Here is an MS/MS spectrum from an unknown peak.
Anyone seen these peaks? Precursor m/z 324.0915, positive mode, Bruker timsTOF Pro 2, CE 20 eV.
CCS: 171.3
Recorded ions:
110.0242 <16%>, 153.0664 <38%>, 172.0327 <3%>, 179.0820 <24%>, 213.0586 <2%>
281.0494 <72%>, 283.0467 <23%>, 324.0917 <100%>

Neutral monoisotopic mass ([M+H]+): 324.0915 - 1.0073 = 323.0842 Da
64 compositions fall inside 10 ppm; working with C15H15ClFN3O2 (+1.7 ppm; RDBE 9).
The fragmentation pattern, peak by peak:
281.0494 C13H11ClFN2O2+, loss of C2H5N
179.0820 C9H11N2O2+, loss of C6H5ClFN
153.0664 C7H9N2O2+, loss of C8H7ClFN
110.0242 C5H4NO2+, loss of C10H12ClFN2
Compound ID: 1-(2-chloro-4-fluorophenyl)-4-(5-methyl-1,3-oxazole-4-carbonyl)piperazine; molecular formula C15H15ClFN3O2; SMILES Cc1ocnc1C(=O)N1CCN(c2ccc(F)cc2Cl)CC1
Other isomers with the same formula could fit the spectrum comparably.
